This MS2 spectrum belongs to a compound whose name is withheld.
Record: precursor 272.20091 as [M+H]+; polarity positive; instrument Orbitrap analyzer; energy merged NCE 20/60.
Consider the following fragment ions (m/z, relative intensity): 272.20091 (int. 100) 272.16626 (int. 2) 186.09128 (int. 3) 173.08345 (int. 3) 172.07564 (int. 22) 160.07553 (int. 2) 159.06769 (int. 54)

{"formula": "C18H25NO", "class": "Quinolines and derivatives", "smiles": "CCCCCCCCCc1cc(=O)c2ccccc2[nH]1", "name": "2-Nonylquinolin-4(1h)-One", "main_family": "Rutaceae"}
